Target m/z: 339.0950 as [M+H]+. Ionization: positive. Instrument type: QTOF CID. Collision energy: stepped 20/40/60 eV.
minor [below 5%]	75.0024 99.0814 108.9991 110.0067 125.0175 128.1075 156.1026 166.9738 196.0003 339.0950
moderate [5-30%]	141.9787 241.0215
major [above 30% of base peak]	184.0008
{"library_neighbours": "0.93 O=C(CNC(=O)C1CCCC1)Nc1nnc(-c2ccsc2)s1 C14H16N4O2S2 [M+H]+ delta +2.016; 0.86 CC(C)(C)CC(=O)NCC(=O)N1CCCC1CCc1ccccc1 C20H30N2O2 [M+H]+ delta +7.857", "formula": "C14H18N4O2S2", "smiles": "CC(C)(C)CC(=O)NCC(=O)Nc1nnc(-c2ccsc2)s1"}
